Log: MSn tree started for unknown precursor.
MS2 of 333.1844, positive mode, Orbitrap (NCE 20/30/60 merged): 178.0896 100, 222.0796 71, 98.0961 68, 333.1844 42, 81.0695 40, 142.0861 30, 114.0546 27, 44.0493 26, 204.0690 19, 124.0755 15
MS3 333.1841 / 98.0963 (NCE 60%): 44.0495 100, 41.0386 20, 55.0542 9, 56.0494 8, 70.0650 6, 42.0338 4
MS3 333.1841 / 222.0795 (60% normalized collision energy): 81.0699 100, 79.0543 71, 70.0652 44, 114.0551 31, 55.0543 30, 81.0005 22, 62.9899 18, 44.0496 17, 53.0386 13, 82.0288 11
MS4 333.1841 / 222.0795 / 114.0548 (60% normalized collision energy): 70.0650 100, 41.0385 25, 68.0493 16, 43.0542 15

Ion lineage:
C15H29N2O4S+, minus C9H17NO4S gives C6H12N+
Q: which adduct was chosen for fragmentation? [M+H]+. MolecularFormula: C15H28N2O4S. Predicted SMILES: CS(=O)(=O)C1CCCN(C(=O)NCCC2CCOCC2)CC1.
